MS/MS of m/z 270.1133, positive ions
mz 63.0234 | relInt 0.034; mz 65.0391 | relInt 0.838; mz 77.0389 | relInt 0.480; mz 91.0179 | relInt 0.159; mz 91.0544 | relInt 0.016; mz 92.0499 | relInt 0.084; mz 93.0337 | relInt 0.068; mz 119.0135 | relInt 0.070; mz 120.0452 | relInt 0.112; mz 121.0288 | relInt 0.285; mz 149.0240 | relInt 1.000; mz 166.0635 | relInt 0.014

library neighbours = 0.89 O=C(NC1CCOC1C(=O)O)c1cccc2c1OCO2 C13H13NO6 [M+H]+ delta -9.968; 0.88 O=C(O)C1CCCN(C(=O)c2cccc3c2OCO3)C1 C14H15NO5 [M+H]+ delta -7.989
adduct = [M+H]+
formula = C16H15NO3
precursor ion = C16H16NO3+
fragments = 149.0240 C8H5O3+; 121.0288 C7H5O2+; 120.0452 C7H6NO+; 119.0135 C7H3O2+; 92.0499 C6H6N+; 91.0179 C6H3O+; 77.0389 C6H5+; 65.0391 C5H5+
diagnostic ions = 77.0389 = phenyl
groups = amide, benzene ring
smiles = c1ccc2c(c1C(=O)N(CC)c1ccccc1)OCO2
instrument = Bruker timsTOF Pro 2
collision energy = 60 eV
ccs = 155.8
